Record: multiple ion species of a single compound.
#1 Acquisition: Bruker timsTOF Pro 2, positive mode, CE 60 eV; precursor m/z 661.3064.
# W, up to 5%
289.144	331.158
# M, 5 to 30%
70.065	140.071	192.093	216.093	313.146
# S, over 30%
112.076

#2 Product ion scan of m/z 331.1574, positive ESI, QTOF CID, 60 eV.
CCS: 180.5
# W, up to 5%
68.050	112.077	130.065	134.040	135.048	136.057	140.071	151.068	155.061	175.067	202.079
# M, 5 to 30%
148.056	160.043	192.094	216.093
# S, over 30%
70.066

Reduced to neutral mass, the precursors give 330.1496 from 661.3064 as [2M+H]+; 330.1501 from 331.1574 as [M+H]+.
1. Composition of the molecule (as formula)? C17H19FN4O2
2. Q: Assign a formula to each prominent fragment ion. from the [M+H]+ precursor, 216.093 C12H11FN3+, 192.094 C10H11FN3+, 175.067 C10H8FN2+, 160.043 C9H5FN2+, 70.066 C4H8N+
3. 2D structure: CC(=O)N1CCCC1C(=O)Nc1cc(C)n(-c2cccc(F)c2)n1
